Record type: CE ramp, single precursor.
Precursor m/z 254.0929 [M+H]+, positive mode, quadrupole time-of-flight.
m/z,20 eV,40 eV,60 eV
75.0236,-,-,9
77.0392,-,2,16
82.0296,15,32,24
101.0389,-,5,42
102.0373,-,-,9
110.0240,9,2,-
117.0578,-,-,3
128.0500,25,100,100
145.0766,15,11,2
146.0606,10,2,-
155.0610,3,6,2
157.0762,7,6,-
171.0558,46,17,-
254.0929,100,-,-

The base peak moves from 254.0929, C14H12N3O2+, at the lowest energy to 128.0500, C9H6N+, at the highest.
Which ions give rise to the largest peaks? 171.0558 C10H7N2O+, 145.0766 C9H9N2+, 128.0500 C9H6N+, 82.0296 C4H4NO+, 77.0392 C6H5+. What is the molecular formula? C14H11N3O2. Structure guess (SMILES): Cc1cc(C(=O)Nc2ccc3ccccc3n2)on1.
